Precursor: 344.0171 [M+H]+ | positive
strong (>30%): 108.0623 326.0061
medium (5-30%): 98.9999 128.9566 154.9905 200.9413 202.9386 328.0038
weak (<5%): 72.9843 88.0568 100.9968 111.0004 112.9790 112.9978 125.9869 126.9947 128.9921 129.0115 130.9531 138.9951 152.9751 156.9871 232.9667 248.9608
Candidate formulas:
C8H15ClN5O2PS2 (+1.4 ppm), C11H12ClF2NO5S (+1.6 ppm), C8H13ClF3NO6S (-1.7 ppm), C9H14NO9PS (-8.4 ppm); 109 CHNOPSFCl formulas within 10 ppm
Chemical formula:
C11H12ClF2NO5S
Assigned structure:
O=S(=O)(c1cc(Cl)cc(C(=O)O)c1OC)N(C)CC(F)F
Which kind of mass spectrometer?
Bruker timsTOF Pro 2
CE:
20/40/60 eV combined
Collision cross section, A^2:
163.3
